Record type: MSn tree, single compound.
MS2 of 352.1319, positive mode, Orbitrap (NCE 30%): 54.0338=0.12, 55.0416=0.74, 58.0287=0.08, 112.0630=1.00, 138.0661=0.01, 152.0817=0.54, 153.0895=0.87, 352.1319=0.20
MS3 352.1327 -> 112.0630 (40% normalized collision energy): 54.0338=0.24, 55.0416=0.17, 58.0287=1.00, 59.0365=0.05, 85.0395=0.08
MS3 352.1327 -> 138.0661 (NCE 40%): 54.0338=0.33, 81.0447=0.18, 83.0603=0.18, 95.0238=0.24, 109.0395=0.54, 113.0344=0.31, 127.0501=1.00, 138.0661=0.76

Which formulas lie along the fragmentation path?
C16H22N3O4S+ -(C11H14NO3S)-> C5H8N2O+
C16H22N3O4S+ -(C10H14O3S)-> C6H8N3O+
ADDUCT	[M+H]+
FORMULA	C16H21N3O4S
SMILES	CCOc1ccc(S(=O)(=O)N2CCOc3c2c(C)nn3C)cc1C
